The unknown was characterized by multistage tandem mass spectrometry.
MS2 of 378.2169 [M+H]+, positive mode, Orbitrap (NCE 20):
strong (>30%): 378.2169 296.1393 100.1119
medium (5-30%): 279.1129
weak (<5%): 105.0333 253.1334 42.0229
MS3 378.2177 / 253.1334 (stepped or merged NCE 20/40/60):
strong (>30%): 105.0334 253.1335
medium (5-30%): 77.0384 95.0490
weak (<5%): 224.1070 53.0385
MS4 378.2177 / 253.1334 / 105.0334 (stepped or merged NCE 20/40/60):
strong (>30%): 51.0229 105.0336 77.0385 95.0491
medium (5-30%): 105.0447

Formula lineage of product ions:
C23H28N3O2+, minus C7H11NO gives C16H17N2O+, minus C9H12N2 gives C7H5O+
Provide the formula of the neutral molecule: C23H27N3O2. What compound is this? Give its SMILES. O=C(Nc1ccc2c(c1)CN(C(=O)c1ccccc1)CC2)NC1CCCCC1.
